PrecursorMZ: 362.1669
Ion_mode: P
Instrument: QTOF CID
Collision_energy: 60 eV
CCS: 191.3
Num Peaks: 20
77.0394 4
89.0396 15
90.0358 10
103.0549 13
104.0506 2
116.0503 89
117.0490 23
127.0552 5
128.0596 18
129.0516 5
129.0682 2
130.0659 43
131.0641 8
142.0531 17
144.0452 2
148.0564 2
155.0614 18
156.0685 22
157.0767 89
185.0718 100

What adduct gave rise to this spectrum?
[M+H]+
Best-fit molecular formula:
C22H20FN3O
Canonical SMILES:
Cc1ccn(-c2ccc(C(=O)N3CC4(CCC4)c4c(F)cccc43)cc2)n1
